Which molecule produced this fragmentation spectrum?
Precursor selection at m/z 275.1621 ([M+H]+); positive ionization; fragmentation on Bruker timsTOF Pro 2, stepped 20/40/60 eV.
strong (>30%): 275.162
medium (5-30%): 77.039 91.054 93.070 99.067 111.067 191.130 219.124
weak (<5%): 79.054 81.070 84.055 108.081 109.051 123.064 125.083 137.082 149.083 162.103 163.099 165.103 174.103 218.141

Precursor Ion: C13H19N6O+
Formula: C13H18N6O
Smiles: C1N(c2ncnn2C)CC2CCCC12c1nc(C)no1
